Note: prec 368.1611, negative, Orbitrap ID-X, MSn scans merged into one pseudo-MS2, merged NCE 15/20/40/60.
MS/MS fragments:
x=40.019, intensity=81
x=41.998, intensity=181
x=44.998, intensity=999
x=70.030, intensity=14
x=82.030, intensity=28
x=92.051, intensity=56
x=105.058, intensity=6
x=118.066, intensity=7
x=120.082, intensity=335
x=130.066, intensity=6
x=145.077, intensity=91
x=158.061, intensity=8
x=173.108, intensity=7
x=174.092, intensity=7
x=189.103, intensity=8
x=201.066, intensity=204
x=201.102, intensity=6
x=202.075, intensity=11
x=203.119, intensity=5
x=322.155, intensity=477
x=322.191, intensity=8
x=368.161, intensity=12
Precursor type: [M+HCOO]-
Formula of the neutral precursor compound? C19H21N3O2
Neutral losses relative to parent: CH2O2 (formic acid from the adduct) to 322.155
Give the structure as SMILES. Cc1cc(C)cc(NC(=O)NC2CCN(c3ccccc3)C2=O)c1
So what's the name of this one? 1-(3,5-DIMETHYLPHENYL)-3-(2-OXO-1-PHENYLPYRROLIDIN-3-YL)UREA
